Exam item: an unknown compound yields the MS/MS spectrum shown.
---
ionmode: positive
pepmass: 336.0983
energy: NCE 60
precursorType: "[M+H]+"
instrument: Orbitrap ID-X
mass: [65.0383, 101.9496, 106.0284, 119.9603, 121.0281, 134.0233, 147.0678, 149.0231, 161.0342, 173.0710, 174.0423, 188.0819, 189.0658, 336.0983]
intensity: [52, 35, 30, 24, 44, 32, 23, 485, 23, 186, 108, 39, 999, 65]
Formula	C18H13N3O4
Smiles	CCc1nc2cc(-c3noc(-c4ccc5c(c4)OCO5)n3)ccc2o1
Name	5-[5-(2H-1,3-BENZODIOXOL-5-YL)-1,2,4-OXADIAZOL-3-YL]-2-ETHYL-1,3-BENZOXAZOLE
